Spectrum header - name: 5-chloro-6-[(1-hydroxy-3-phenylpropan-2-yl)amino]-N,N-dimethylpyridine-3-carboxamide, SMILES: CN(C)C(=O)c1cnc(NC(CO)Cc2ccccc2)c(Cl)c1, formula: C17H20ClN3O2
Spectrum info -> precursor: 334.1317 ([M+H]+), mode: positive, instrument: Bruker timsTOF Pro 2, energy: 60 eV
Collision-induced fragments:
65.0391:5 72.0450:3 77.0390:4 79.0544:3 91.0547:100 99.9955:7 103.0551:3 105.0704:8 111.9954:9 115.0546:9 117.0702:6 127.0063:17 139.9903:3 153.0236:2 155.0013:17 157.0171:13
